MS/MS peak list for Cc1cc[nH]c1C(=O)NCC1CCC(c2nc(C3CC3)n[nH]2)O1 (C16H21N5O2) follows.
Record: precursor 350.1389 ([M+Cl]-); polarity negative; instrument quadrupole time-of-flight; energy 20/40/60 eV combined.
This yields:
m/e | 80.051 | 148.088 | 165.067 | 189.116 | 207.125 | 233.106 | 314.162
abundance | 4 | 24 | 6 | 7 | 15 | 2 | 100
CCS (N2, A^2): 262.6
